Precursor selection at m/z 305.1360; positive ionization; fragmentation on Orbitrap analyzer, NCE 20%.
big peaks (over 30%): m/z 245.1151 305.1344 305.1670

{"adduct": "[M+Na]+", "neutral_mass": "282.1467", "formula": "C15H22O5", "fragments": "245.1151 C13H18NaO3+", "class": "Prenol lipids / Terpene lactones", "np_class": "Terpenoids; Sesquiterpenoids", "smiles": "CC1CCC2C(C)C(=O)OC3OC4(C)CCC1C32OO4", "name": "artemisinin", "main_family": "Asteraceae"}
